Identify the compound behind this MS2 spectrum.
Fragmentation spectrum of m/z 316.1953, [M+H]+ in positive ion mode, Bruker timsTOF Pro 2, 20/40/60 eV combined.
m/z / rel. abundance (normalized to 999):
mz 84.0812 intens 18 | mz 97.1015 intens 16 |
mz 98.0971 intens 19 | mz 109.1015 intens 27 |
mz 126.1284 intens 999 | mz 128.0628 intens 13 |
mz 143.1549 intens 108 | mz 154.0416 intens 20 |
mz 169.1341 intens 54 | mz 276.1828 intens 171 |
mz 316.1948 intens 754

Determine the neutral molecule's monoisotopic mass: 315.1871
Which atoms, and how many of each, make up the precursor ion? C14H24F2N5O+
Peak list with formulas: 276.1828 C14H22N5O+; 143.1549 C8H19N2+; 126.1284 C8H16N+
Assignment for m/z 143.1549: C8H19N2+
Mass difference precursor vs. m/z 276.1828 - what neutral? F2H2
Which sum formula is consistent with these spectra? C14H23F2N5O
What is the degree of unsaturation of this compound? 5
Annotated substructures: secondary amine, urea, pyrazole
SMILES: c1nn(C)c(C(F)F)c1NC(=O)NC1CCNCC(C)(C)C1
Any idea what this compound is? 3-[5-(difluoromethyl)-1-methyl-1H-pyrazol-4-yl]-1-(6,6-dimethylazepan-4-yl)urea
